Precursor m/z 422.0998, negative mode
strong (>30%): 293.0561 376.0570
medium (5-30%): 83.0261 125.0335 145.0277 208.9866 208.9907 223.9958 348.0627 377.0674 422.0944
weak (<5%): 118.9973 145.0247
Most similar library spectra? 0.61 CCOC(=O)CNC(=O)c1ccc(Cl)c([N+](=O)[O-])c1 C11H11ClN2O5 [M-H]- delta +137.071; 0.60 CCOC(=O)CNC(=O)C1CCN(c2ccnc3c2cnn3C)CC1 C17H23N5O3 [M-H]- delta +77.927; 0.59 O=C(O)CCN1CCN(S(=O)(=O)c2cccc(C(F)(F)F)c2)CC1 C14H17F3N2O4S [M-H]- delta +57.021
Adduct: [M-H]-
Which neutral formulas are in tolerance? C16H20F3N3O5S (-1.2 ppm), C15H26F4NO2PS2 (-1.9 ppm), C16H17F4N3O6 (+4.1 ppm), C16H23FNO9P (-5.6 ppm), C19H20Cl2FN5O (+9.9 ppm); 212 CHNOPSFCl formulas within 10 ppm
Determine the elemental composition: C16H20F3N3O5S
Fragmentation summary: 376.0570 C14H13F3N3O4S-, 145.0277 C7H4F3-
What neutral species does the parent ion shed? C2H6O (ethanol) to 376.0570
Putative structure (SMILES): CCOC(=O)NCC(=O)N1CCN(S(=O)(=O)c2cccc(C(F)(F)F)c2)CC1
Which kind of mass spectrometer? Bruker timsTOF Pro 2
Collision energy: 20/40/60 eV combined
Collision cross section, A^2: 187.7
